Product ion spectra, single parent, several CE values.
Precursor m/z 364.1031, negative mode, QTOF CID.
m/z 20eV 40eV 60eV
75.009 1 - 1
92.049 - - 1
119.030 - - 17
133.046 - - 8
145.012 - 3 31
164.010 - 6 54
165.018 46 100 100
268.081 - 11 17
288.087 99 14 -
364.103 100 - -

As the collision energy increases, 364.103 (C18H19FNO4S-) gives way to 165.018 (C9H6FS-) as the dominant ion.
Which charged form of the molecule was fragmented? [M-H]-
Interpreted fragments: 288.087 C16H15FNOS-; 165.018 C9H6FS-; 164.010 C9H5FS-; 145.012 C9H5S-
What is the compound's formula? C18H20FNO4S
Q: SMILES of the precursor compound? COCC1(C(=O)O)CCN(C(=O)c2sc3cc(F)ccc3c2C)CC1
